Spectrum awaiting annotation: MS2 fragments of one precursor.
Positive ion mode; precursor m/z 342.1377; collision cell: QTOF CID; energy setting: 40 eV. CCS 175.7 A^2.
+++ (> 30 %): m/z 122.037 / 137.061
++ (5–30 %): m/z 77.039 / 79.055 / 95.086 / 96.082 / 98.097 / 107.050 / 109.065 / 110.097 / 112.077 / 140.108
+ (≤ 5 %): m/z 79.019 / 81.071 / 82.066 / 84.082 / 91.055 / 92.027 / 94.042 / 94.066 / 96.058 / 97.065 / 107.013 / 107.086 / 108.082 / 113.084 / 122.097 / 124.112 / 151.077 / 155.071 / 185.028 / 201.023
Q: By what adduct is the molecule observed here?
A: [M+H]+
Q: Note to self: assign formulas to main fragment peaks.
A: 140.108 C8H14NO+; 137.061 C8H9O2+; 122.037 C7H6O2+; 107.050 C7H7O+; 98.097 C6H12N+; 96.082 C6H10N+; 79.055 C6H7+; 77.039 C6H5+
Q: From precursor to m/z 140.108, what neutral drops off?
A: C8H10O4S
Q: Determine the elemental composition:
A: C16H23NO5S
Q: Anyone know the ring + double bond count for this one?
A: 6
Q: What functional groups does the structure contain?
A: methoxy; sulfonamide; benzene ring; piperidine
Q: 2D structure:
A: COc1cc(OC)cc(S(=O)(=O)N2CCCC3(CCOC3)C2)c1
